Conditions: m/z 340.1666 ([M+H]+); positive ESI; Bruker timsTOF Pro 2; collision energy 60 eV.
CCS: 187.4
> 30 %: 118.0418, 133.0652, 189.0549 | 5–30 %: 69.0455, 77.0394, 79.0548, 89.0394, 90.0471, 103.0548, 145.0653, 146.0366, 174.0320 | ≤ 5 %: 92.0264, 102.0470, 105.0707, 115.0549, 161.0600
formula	C19H21N3O3
smiles	COc1ccc2oc(C(=O)NC3CCCC3n3ccnc3)c(C)c2c1
name	rac-N-[(1R,2S)-2-(1H-imidazol-1-yl)cyclopentyl]-5-methoxy-3-methyl-1-benzofuran-2-carboxamide
